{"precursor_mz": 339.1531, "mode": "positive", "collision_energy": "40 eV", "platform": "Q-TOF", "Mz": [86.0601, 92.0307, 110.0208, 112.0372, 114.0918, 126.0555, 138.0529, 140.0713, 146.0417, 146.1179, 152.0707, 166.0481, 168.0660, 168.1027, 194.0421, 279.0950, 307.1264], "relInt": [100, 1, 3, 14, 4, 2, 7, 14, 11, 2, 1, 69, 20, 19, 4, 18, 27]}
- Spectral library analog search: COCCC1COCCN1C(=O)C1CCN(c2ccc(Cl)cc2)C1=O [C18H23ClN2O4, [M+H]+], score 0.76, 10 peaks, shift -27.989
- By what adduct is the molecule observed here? [M+H]+
- Determine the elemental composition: C14H21F3N2O4
- Determine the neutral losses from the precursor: CH4O (methanol) to 307.1264
- Identify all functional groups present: amide, lactam, methoxy, morpholine, trifluoromethyl
- Suggested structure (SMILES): COCCC1COCCN1C(=O)C1CC(=O)N(CC(F)(F)F)C1
